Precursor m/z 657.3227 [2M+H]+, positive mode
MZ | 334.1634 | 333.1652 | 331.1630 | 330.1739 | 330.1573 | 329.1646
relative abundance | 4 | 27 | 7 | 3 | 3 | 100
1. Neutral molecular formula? C14H24N4O3S
2. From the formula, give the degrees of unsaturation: 5
3. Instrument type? Bruker timsTOF Pro 2
4. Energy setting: 20 eV
5. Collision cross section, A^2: 252.2
